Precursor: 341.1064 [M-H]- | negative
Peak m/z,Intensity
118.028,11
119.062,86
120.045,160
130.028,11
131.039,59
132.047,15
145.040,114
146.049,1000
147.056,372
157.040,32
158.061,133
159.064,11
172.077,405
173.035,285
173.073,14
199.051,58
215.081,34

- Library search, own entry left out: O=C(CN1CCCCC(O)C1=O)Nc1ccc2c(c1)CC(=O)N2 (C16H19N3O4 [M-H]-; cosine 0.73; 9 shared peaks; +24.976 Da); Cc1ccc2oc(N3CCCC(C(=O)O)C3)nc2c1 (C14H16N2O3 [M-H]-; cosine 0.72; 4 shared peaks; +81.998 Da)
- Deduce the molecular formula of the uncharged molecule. C19H19ClN2O2
- What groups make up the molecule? amide, lactam, benzene ring, aryl chloride
- Canonical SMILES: CC(CC(=O)Nc1ccc2c(c1)CC(=O)N2)Cc1ccc(Cl)cc1
- Title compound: 4-(4-chlorophenyl)-3-methyl-N-(2-oxo-2,3-dihydro-1H-indol-5-yl)butanamide
- Which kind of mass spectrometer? Bruker timsTOF Pro 2
- CE: 60 eV
- Collision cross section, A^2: 184.6
